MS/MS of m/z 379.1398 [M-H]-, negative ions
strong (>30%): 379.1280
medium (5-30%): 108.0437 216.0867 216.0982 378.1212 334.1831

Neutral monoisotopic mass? 380.1485
Empirical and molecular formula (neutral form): C20H20N4O4
Composition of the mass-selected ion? C20H19N4O4-
In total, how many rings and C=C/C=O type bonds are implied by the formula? 13
Give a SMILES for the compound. CNC(=O)c1cc(C)ccc1NCc1noc(C2COc3ccccc3O2)n1
Instrument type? Bruker timsTOF Pro 2
Which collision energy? 20 eV
Collision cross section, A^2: 196.8
